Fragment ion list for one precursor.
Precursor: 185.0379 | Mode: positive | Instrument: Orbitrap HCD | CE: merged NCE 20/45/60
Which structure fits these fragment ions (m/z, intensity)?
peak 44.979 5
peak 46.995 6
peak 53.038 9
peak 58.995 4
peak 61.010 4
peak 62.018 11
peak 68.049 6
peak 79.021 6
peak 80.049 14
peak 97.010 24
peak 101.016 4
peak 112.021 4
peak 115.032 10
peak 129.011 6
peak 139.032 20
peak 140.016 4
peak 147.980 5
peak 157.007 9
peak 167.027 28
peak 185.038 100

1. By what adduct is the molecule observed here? [M+H]+
2. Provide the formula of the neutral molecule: C7H8N2O2S
3. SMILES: Nc1nc(C2CC2)c(C(=O)O)s1
4. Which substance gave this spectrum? 2-amino-4-cyclopropyl-1,3-thiazole-5-carboxylic acid
